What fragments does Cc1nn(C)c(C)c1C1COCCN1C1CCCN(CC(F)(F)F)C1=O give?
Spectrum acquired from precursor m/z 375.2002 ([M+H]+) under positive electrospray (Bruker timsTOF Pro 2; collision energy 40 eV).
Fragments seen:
30-100% at m/z 137.108	152.069.
5-30% at m/z 111.092	112.076	153.103	164.119	193.095	195.137	223.107	265.117.
0-5% at m/z 85.053	135.092.
CCS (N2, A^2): 181.8
